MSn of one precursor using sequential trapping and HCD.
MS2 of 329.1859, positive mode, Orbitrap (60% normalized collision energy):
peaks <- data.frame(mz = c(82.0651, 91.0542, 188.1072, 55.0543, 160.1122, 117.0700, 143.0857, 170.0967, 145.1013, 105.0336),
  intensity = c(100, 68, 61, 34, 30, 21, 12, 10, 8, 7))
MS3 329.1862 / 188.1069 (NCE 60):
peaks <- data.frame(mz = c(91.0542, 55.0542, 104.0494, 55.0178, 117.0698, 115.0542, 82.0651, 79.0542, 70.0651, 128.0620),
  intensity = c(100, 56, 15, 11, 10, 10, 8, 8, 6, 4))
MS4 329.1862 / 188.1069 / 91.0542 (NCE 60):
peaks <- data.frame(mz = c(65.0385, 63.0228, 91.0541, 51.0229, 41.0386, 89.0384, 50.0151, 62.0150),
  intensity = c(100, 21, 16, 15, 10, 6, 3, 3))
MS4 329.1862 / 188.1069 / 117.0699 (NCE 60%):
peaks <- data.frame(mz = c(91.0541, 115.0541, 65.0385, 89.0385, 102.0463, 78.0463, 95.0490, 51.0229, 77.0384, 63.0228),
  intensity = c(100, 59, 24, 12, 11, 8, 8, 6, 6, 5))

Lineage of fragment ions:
C19H25N2O3+, minus C7H11NO2 gives C12H14NO+, minus C5H7NO gives C7H7+
C19H25N2O3+, minus C7H11NO2 gives C12H14NO+, minus C3H5NO gives C9H9+
ADDUCT: [M+H]+
FORMULA: C19H24N2O3
SMILES: O=C(NCC1C2COCC12)C(c1ccccc1)N1CCCCC1=O
